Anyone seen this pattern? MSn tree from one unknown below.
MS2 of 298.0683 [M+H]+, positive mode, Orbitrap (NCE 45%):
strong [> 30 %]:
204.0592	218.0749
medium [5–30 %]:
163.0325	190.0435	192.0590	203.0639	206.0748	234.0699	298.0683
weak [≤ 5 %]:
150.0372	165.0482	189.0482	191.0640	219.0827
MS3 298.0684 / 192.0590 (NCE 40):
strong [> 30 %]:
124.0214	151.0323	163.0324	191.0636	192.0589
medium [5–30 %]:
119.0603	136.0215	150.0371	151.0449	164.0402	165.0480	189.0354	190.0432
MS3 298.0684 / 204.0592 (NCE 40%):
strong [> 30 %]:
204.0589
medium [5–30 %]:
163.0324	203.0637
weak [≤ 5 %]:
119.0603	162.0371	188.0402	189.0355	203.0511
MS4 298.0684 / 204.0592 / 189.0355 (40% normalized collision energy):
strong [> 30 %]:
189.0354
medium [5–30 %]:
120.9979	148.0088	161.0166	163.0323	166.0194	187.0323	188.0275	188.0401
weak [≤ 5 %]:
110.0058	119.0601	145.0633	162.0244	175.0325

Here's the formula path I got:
C12H16N3O2S2+, minus C3H6O2S gives C9H10N3S+
C12H16N3O2S2+, minus C2H6O2S gives C10H10N3S+, minus CH3 gives C9H7N3S+
Best-fit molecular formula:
C12H15N3O2S2
Canonical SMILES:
N1(c2nc(C)nc3scc(C)c23)CC(S(C)(=O)=O)C1
Any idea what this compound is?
1-{2,5-dimethylthieno[2,3-d]pyrimidin-4-yl}-3-methanesulfonylazetidine
